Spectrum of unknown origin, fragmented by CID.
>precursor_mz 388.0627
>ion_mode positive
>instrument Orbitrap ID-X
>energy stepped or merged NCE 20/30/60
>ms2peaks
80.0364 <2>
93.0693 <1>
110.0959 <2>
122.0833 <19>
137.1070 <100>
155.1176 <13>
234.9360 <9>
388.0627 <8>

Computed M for [M+H]+: 388.0627 - 1.0073 = 387.0554
Elemental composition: C13H18IN5O, -0.5 ppm, RDBE 7.
Breaking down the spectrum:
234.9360 C5H4IN2O+, loss of C8H15N3
137.1070 C8H13N2+, loss of C5H6IN3O
122.0833 C7H10N2+, loss of C6H9IN3O
Verdict: Cn1ncc(I)c1C(=O)NCc1cc(C(C)(C)C)n[nH]1 (formula C13H18IN5O).
